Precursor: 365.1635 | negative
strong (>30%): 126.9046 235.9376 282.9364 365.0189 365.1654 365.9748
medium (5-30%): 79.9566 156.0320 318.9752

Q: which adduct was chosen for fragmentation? [M+Cl]-
Neutral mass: 330.1943
Formulas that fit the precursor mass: C19H26N2O3 (-0.7 ppm), C15H30F3O2P (+1.7 ppm), C12H23FN8O2 (+3.9 ppm), C19H29ClF2 (+4.6 ppm); 15 CHNOPSFCl formulas within 5 ppm
Neutral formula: C19H26N2O3
What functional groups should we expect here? amide, benzene ring
Output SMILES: C1C(C)CC(C)(C)CC1NC(=O)CCn1c(=O)oc2ccccc21
Assigned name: 3-(2-oxo-1,3-benzoxazol-3(2H)-yl)-N-(3,3,5-trimethylcyclohexyl)propanamide
Instrument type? Orbitrap ID-X, MSn scans merged into one pseudo-MS2
Collision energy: stepped or merged NCE 15/20/40/60
